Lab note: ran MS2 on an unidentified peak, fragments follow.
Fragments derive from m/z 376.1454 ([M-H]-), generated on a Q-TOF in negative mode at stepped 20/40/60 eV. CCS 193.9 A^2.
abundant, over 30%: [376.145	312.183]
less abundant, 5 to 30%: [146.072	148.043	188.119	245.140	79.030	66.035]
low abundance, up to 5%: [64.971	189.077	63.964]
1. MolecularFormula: C17H23N5O3S
2. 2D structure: Cn1ncc(C(=O)N2CC(S(=O)(=O)NC3CCCC3)C2)c1-n1cccc1
